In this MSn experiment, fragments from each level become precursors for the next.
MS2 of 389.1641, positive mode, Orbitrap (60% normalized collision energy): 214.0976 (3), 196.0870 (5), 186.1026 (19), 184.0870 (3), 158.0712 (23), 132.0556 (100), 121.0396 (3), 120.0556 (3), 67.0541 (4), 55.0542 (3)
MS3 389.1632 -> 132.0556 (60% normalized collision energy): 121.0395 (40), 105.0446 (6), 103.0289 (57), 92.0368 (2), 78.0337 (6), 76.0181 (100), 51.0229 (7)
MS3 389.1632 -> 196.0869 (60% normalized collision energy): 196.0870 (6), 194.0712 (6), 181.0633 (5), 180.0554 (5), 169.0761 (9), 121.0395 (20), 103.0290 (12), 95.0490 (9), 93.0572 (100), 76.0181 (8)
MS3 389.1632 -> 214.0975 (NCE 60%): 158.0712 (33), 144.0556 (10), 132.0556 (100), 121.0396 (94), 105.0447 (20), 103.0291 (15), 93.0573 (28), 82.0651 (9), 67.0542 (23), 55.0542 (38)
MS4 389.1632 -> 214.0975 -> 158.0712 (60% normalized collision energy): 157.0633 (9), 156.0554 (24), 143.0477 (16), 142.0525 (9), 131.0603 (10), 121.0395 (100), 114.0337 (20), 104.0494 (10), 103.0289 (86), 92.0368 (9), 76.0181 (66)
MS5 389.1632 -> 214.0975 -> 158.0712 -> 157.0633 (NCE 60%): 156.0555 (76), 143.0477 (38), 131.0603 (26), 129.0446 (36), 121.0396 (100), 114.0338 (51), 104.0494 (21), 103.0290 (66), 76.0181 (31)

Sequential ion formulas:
C19H25N4O3S+ -(C12H19NO3S)-> C7H6N3+
C19H25N4O3S+ -(C7H15NO3S)-> C12H10N3+
C19H25N4O3S+ -(C7H13NO2S)-> C12H12N3O+ -(C3H4O)-> C9H8N3+ -(H)-> C9H7N3+
PRECURSOR_TYPE: [M+H]+
State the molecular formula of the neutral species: C19H24N4O3S
Identify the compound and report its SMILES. N#Cc1ccc(N2CCC(C(=O)N(C3CC3)C3CCS(=O)(=O)C3)CC2)nc1
